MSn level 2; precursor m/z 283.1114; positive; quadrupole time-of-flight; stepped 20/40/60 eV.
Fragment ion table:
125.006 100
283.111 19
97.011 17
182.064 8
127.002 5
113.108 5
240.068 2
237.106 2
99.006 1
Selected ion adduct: [M+H]+. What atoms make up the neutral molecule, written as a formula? C13H18N2O3S. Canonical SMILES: C(=O)(c1cscc1C)N1CCCN(CC(=O)O)CC1.
